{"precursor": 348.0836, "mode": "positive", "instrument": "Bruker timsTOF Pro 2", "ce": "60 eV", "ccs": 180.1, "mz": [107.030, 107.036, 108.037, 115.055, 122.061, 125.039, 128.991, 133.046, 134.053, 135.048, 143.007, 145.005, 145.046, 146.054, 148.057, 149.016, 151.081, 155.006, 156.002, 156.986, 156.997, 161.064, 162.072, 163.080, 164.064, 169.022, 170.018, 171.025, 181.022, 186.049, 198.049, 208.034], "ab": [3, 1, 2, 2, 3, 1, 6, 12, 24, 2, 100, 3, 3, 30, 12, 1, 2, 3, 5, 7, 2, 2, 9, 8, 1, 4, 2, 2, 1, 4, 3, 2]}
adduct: [M+H]+
formula: C15H19ClFNO3S
smiles: c1(C2OCCC2NC(=O)C(O)CCSC)ccc(Cl)c(F)c1
